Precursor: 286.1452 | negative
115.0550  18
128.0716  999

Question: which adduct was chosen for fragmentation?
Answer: [M-H]-
Question: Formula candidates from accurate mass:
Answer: C17H21NO3 (+1.2 ppm), C12H24F3NOS (-2.1 ppm), C12H22ClN5O (+4.1 ppm), C11H22N5O2P (+4.8 ppm); 16 CHNOPSFCl formulas within 10 ppm
Question: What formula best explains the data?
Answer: C17H21NO3
Question: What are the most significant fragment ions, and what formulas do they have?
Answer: 128.0716 C6H10NO2-
Question: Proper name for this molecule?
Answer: (2R)-1-[2-(2,3-dihydro-1H-inden-1-yl)acetyl]piperidine-2-carboxylic acid
Question: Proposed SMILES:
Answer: O=C(O)C1CCCCN1C(=O)CC1CCc2ccccc21
Question: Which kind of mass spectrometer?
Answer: Bruker timsTOF Pro 2
Question: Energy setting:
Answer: 40 eV
Question: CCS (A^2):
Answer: 174.4
